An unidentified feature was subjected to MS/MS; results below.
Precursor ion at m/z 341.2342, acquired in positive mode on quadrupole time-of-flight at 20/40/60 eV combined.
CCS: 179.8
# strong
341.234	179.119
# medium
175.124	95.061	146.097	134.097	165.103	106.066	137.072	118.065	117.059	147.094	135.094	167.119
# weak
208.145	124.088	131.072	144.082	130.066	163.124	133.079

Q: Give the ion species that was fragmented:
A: [M+H]+
Q: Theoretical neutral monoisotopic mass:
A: 340.2263
Q: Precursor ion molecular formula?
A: C20H29N4O+
Q: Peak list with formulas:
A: 179.119 C10H15N2O+; 175.124 C11H15N2+; 146.097 C10H12N+; 134.097 C9H12N+; 95.061 C5H7N2+
Q: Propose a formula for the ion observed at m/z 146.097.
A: C10H12N+
Q: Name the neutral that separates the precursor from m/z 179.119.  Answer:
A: C10H14N2
Q: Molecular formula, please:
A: C20H28N4O
Q: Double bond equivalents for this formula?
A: 9
Q: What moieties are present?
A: secondary amine; pyridine; pyrazole
Q: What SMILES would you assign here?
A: Cn1nccc1C1OCCCC1CNCC1(c2ccccn2)CCC1
